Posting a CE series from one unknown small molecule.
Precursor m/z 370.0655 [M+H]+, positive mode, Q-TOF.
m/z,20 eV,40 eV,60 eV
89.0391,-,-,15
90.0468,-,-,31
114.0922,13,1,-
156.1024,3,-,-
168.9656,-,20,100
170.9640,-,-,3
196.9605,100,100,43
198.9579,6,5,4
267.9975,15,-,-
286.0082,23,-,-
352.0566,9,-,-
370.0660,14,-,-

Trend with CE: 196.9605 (C8H6BrO+) dominant early, 168.9656 (C7H6Br+) dominant late.
- Label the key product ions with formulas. 286.0082 C11H13BrNO3+, 267.9975 C11H11BrNO2+, 196.9605 C8H6BrO+, 168.9656 C7H6Br+, 114.0922 C6H12NO+, 90.0468 C7H6+, 89.0391 C7H5+
- What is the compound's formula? C16H20BrNO4
- Proposed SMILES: Cc1ccc(C(=O)N(CCC(=O)O)C2CCOCC2)cc1Br
